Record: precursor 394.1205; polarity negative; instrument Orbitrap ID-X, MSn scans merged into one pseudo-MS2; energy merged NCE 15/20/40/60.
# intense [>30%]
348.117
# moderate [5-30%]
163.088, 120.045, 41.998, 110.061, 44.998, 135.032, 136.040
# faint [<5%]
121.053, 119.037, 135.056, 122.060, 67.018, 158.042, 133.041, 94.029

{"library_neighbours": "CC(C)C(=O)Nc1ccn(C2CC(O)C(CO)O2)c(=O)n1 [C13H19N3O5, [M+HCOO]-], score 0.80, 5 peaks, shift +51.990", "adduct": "[M+HCOO]-", "candidate_formulas": "C13H16FN9S (-3.0 ppm), C17H17F2N3O3 (-4.3 ppm), C13H21F2N5S2 (+4.7 ppm); 42 CHNOPSFCl formulas within 5 ppm", "formula": "C17H17F2N3O3", "precursor_ion": "C18H18F2N3O5-", "smiles": "CC(C(=O)Nc1cccc(OC(F)F)c1)n1nc2c(cc1=O)CCC2"}
